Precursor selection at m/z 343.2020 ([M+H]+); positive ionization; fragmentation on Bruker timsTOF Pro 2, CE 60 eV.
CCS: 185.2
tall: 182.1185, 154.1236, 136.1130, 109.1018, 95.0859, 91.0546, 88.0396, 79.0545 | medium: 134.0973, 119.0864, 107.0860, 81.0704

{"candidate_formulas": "C20H26N2O3 (+1.1 ppm), C16H30F3O2P (+3.4 ppm), C20H29ClF2 (+6.2 ppm), C13H31FN4OS2 (+7.0 ppm), C16H22N8O (+9.0 ppm); 38 CHNOPSFCl formulas within 10 ppm", "formula": "C20H26N2O3", "diagnostic_ions": "91.0546 = benzyl/tropylium", "rdbe": "9", "smiles": "O=C(CN1C(C(=O)O)CC2CCCCC21)N1c2ccccc2CC1C"}
